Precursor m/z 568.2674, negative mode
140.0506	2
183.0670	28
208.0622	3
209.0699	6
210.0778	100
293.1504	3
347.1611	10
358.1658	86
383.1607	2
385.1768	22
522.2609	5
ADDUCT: [M+HCOO]-
FORMULA: C30H33N7O2
FRAGMENTS: 385.1768 C22H21N6O-, 347.1611 C19H19N6O-, 183.0670 C10H7N4-
NAME: Discontinued See A191400
SMILES: C1CCN(C(=O)C=C)CC1n1nc(-c2cccc(C(=O)Nc3ccc(C(C)C)c(C)c3)c2)c2c(N)ncnc21
INSTRUMENT: Orbitrap ID-X
COLLISION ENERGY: NCE 60
